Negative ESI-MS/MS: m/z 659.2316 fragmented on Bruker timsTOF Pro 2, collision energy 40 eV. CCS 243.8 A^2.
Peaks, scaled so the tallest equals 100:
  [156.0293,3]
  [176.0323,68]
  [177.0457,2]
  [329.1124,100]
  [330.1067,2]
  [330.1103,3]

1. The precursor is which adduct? [2M-H]-
2. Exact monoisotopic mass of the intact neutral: 330.1191
3. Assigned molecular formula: C15H17F3N2O3
